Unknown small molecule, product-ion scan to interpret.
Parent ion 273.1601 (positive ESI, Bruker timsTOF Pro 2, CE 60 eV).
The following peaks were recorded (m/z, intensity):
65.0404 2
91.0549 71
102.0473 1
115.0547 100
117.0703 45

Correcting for [M+H]+, the parent compound comes out at 273.1601 - 1.0073 = 272.1528 Da.
13 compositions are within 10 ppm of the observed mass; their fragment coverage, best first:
C7H22FN6O2P +0.9 ppm, 100%
C16H20N2O2 +1.3 ppm, 100%
C9H20N8S -1.2 ppm, 54%
Tie-break: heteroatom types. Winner C16H20N2O2 (+1.3 ppm, RDBE 8); runner-up C7H22FN6O2P needs more element kinds.
Given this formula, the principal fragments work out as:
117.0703 C9H9+, loss of C7H12N2O2
115.0547 C9H7+, loss of C7H14N2O2
91.0549 C7H7+, loss of C9H14N2O2; benzyl/tropylium
It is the C16H20N2O2 compound drawn as N#CCC1(O)CCN(Cc2cccc3c2CCOC3)C1.
Note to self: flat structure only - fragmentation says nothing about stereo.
